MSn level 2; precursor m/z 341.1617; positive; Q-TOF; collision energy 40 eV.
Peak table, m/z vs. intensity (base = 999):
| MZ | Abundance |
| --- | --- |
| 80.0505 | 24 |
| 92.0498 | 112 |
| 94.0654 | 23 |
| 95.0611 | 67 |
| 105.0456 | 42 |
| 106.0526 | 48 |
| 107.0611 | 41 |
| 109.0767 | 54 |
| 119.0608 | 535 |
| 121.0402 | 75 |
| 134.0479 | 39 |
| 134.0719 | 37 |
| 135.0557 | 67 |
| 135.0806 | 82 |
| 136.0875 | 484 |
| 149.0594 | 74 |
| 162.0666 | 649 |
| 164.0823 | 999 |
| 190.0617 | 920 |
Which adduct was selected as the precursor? [M+H]+. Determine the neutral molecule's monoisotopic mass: 340.1535. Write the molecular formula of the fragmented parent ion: C18H21N4O3+. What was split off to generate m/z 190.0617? C9H13NO. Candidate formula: C18H20N4O3. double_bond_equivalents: 11. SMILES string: CCOc1cccc(CNC(=O)Nc2cc(-c3ccco3)nn2C)c1.
